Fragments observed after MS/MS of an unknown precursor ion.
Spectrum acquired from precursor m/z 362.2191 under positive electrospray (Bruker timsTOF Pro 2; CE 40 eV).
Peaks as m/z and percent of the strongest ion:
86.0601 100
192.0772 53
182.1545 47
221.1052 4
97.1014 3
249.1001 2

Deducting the [M+H]+ adduct from the precursor gives 362.2191 - 1.0073 = 361.2118 Da.
Even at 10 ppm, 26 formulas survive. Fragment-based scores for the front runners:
C18H27N5O3 +1.2 ppm, 100%
C16H29F2N5S +1.8 ppm, 98%
C13H28ClN9O +3.6 ppm, 100%
C13H25F2N9O -8.8 ppm, 99%
Tied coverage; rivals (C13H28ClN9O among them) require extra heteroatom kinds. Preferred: C18H27N5O3, +1.2 ppm, RDBE 8.
Diagnostic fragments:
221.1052 C10H13N4O2+, loss of C8H15NO
192.0772 C9H10N3O2+, loss of C9H18N2O
182.1545 C11H20NO+, loss of C7H8N4O2
97.1014 C7H13+, loss of C11H15N5O3
86.0601 C4H8NO+, loss of C14H20N4O2
Fragments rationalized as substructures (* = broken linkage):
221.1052 *CCCn1cnc2c1c(=O)n(C)c(=O)n2C
182.1545 *CCCC(=O)NC1CCCCCC1
97.1014 *C1CCCCCC1
86.0601 *CCCC(=O)N*
We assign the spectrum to N-cycloheptyl-4-(1,3-dimethyl-2,6-dioxo-2,3,6,7-tetrahydro-1H-purin-7-yl)butanamide, formula C18H27N5O3, SMILES Cn1c(=O)c2c(ncn2CCCC(=O)NC2CCCCCC2)n(C)c1=O.
